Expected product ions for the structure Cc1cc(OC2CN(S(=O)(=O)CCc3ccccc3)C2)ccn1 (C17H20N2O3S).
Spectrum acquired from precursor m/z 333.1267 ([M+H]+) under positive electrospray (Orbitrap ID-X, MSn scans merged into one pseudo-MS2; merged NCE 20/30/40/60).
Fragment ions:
{"peaks": {"51.0229": 15,"77.0385": 13,"79.0542": 11,"95.0491": 12,"103.0543": 7,"105.0697": 100,"110.0599": 6,"160.1118": 4,"214.1225": 4,"224.0738": 6,"278.0846": 6,"333.1265": 42}}
